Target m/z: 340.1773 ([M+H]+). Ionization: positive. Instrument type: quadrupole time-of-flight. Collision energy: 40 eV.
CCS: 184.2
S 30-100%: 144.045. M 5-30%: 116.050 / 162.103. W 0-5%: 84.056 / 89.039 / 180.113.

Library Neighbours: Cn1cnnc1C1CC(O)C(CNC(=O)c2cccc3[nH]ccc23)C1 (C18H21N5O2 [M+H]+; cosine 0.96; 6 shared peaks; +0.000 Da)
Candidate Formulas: C18H21N5O2 (+1.5 ppm), C14H27ClFN3O3 (-7.3 ppm), C15H25N5O2S (-8.5 ppm), C18H26FNO2S (+9.4 ppm); 34 CHNOPSFCl formulas within 10 ppm
Formula: C18H21N5O2
Groups: amide, alcohol, pyridine
Smiles: Cn1cnnc1C1CC(O)C(CNC(=O)c2cc3ccccn3c2)C1
